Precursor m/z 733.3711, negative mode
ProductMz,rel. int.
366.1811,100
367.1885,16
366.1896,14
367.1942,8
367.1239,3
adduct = [2M-H]-
neutral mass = 367.1896
formula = C21H25N3O3
fragments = 366.1811 C21H24N3O3-
rdbe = 11
instrument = Bruker timsTOF Pro 2
collision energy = 20 eV
ccs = 268.1
